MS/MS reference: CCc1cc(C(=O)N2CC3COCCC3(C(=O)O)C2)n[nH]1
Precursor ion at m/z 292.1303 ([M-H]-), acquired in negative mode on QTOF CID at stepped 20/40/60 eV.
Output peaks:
{"mz": [95.0608,138.0672,218.1297,248.1402,292.1301], "intensity": [7,26,5,79,100], "annotation": ["C5H7N2-","C6H8N3O-","C12H16N3O-","C13H18N3O2-","C14H18N3O4-"]}
